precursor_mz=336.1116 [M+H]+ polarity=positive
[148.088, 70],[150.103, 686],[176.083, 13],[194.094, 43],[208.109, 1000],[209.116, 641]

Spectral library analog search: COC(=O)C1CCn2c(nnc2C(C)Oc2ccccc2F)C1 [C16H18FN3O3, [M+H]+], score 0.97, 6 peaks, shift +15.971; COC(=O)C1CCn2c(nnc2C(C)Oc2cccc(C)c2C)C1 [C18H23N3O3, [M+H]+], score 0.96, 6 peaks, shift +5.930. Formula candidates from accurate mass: C16H18ClN3O3 (+2.0 ppm), C14H14F5N3O (-4.1 ppm), C22H13N3O (-4.6 ppm), C14H15ClFN7 (-5.4 ppm), C10H18F4N3O3P (+6.4 ppm); 73 CHNOPSFCl formulas within 10 ppm. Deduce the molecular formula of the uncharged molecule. C16H18ClN3O3. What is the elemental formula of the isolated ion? C16H19ClN3O3+. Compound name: methyl 3-[1-(3-chlorophenoxy)ethyl]-5H,6H,7H,8H-[1,2,4]triazolo[4,3-a]pyridine-7-carboxylate. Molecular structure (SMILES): COC(=O)C1CCn2c(nnc2C(C)Oc2cccc(Cl)c2)C1. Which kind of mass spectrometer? Bruker timsTOF Pro 2. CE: 40 eV. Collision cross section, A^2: 176.7.
